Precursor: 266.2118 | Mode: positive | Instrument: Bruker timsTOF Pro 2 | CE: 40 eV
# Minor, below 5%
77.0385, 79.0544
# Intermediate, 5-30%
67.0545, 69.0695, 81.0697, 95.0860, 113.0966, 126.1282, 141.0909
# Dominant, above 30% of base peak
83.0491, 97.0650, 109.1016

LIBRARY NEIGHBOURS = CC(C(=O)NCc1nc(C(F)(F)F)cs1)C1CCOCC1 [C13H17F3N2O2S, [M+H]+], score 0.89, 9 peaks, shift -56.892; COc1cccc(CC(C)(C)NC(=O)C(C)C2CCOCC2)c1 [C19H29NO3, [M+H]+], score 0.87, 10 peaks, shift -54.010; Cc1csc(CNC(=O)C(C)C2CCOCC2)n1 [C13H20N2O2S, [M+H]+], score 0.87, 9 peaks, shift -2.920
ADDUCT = [M+H-H2O]+
CANDIDATE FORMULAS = C16H29NO3 (+1.2 ppm), C9H26FN7O2 (+6.7 ppm), C14H26FN5 (-7.5 ppm), C14H28F3NO (+9.8 ppm)
FORMULA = C16H29NO3
FRAGMENTS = 141.0909 C8H13O2+, 113.0966 C7H13O+, 109.1016 C8H13+, 97.0650 C6H9O+, 95.0860 C7H11+, 83.0491 C5H7O+, 81.0697 C6H9+, 67.0545 C5H7+
SMILES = CC(C(=O)NCC1(C)CCCCC1O)C1CCOCC1
